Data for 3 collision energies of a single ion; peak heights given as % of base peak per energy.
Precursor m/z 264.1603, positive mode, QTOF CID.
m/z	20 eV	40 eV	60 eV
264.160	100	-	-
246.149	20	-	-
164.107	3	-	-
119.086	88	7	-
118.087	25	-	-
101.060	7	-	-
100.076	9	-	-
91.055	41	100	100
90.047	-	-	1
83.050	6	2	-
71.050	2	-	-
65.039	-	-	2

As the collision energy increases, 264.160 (C15H22NO3+) gives way to 91.055 (C7H7+) as the dominant ion.
What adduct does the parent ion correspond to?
[M+H]+
State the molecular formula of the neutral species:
C15H21NO3
Canonical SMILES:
CCC(C(=O)NC1(CO)CCOC1)c1ccccc1
